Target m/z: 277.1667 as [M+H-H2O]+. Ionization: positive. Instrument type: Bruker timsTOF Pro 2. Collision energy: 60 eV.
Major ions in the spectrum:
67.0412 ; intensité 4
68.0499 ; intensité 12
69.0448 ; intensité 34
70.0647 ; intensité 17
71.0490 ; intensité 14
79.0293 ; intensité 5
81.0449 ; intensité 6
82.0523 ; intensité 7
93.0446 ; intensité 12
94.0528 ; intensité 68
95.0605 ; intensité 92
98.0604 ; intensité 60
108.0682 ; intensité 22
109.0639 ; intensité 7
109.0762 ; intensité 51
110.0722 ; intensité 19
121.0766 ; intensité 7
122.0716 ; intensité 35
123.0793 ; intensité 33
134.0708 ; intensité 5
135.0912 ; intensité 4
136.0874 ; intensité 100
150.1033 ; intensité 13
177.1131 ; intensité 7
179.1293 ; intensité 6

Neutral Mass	294.1692
Fragments	136.0874 C7H10N3+, 109.0762 C6H9N2+, 98.0604 C5H8NO+, 95.0605 C5H7N2+, 94.0528 C5H6N2+
Diagnostic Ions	70.0647 = pyrrolinium (proline/pyrrolidine immonium)
Formula	C14H22N4O3
Rdbe	6
Groups	amide, methoxy, pyrrolidine, pyrazole
Smiles	COC1CC(C(N)=O)N(C(=O)c2cnn(C(C)C)c2C)C1
